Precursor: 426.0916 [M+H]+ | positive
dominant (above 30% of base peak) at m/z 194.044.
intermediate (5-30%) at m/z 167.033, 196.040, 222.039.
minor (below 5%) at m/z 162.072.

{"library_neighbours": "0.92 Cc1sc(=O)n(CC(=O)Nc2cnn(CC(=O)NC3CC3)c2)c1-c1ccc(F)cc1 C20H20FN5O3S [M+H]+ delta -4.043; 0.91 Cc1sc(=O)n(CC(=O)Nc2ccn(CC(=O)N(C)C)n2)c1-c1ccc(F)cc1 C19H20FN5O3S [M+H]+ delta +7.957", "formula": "C21H16FN3O4S", "groups": "amide; imide; benzene ring; thiazole; aryl fluoride", "smiles": "Cc1sc(=O)n(CC(=O)Nc2ccc3c(c2)C(=O)N(C)C3=O)c1-c1ccc(F)cc1", "instrument": "Bruker timsTOF Pro 2", "collision_energy": "40 eV", "ccs": "187.6"}
